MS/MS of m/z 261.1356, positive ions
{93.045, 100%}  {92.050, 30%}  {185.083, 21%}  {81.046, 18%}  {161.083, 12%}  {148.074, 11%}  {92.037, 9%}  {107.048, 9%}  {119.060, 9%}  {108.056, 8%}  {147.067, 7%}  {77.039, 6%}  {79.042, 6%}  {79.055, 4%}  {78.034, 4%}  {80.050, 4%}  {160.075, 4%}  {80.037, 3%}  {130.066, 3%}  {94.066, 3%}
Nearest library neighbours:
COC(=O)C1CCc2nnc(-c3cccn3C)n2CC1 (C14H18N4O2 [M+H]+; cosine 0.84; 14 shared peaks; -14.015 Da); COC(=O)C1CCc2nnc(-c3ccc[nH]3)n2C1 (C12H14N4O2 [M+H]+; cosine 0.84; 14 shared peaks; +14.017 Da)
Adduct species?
[M+H]+
Molecule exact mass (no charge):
260.1273
Possible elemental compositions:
C11H21N2O3P (-2.5 ppm), C13H16N4O2 (+3.8 ppm), C10H20ClF3N2 (+6.2 ppm); 12 CHNOPSFCl formulas within 10 ppm
Give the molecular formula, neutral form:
C13H16N4O2
Identify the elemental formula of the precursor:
C13H17N4O2+
Annotate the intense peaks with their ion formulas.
185.083 C10H9N4+, 161.083 C8H9N4+, 107.048 C7H7O+, 93.045 C5H5N2+, 92.037 C5H4N2+
Functional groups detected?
ester; methoxy
Report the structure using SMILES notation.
COC(=O)C1CCc2nnc(-c3ccc[nH]3)n2CC1
What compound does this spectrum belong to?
methyl 3-(1H-pyrrol-2-yl)-5H,6H,7H,8H,9H-[1,2,4]triazolo[4,3-a]azepine-7-carboxylate
MS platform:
Bruker timsTOF Pro 2
CE:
60 eV
Collision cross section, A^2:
158.7
